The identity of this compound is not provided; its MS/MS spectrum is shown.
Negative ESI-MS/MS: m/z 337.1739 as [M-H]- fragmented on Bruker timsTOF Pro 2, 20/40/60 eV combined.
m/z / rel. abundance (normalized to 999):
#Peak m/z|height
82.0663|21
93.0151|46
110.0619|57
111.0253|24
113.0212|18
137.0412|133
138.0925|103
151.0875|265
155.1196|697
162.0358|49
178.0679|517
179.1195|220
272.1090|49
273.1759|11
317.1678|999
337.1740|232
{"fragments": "317.1678 C18H22FN2O2-; 179.1195 C10H15N2O-; 178.0679 C10H9FNO-; 155.1196 C8H15N2O-; 151.0875 C8H11N2O-", "formula": "C18H24F2N2O2", "groups": "amide, benzene ring, aryl fluoride", "smiles": "CCNC(=O)C1(NC(=O)CC(C)c2ccc(F)cc2F)CCCC1"}
